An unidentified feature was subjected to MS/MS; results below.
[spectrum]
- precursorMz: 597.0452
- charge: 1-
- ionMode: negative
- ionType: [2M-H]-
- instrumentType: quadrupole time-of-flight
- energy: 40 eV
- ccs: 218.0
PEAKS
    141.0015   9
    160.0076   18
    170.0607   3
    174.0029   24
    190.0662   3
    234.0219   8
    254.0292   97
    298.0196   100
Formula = C12H10FNO5S
Smiles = c1ccc(CNS(=O)(=O)c2cc(C(=O)O)ccc2F)o1
